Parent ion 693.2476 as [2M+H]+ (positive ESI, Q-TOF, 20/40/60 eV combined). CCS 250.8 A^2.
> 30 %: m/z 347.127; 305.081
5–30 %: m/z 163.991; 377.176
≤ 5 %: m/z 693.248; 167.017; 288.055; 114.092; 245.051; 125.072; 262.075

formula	C17H19ClN4O2
rdbe	10
name	3-[(3aR,7aS)-2-oxo-1-(propan-2-yl)-octahydro-1H-imidazo[4,5-c]pyridine-5-carbonyl]-4-chlorobenzonitrile
smiles	CC(C)N1C(=O)NC2CN(C(=O)c3cc(C#N)ccc3Cl)CCC21
